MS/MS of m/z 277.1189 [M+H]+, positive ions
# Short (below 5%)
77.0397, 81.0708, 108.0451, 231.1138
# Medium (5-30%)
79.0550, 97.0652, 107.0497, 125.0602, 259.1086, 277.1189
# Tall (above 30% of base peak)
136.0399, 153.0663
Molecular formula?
C14H16N2O4
Can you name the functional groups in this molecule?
carboxylic acid, amide
Putative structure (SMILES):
C1CC1c1ocnc1C(=O)NC1CC(C(=O)O)C2CC12
MS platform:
Bruker timsTOF Pro 2
Which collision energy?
20 eV
CCS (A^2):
158.9
